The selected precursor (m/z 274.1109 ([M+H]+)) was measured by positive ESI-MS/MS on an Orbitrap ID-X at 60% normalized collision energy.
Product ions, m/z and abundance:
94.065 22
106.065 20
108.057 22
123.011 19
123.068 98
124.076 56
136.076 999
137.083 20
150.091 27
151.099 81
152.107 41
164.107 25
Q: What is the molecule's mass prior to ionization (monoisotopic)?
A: 273.1035
Q: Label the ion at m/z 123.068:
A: C7H9NO+
Q: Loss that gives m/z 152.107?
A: C3H6O3S
Q: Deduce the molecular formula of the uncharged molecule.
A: C12H19NO4S
Q: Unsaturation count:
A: 4
Q: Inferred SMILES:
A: CCN(CCCS(=O)(=O)O)c1cccc(OC)c1
